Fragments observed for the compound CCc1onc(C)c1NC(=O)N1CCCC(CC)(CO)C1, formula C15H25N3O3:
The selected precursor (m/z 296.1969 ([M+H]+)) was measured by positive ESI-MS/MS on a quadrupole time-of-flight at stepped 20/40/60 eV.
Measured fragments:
<mz_values>84.081 88.039 98.097 109.101 110.060 110.097 114.055 124.113 126.128 127.087 127.112 128.071 144.139 152.108 170.118 296.197</mz_values>
<intensity_values>3 7 4 5 3 3 9 5 34 4 3 3 7 13 100 43</intensity_values>
<ann>"C5H10N+" "" "C6H12N+" "C8H13+" "C6H8NO+" "C7H12N+" "" "C8H14N+" "C8H16N+" "C6H11N2O+" "C8H15O+" "C6H10NO2+" "C8H18NO+" "C9H14NO+" "C9H16NO2+" "C15H26N3O3+"</ann>
CCS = 170.0
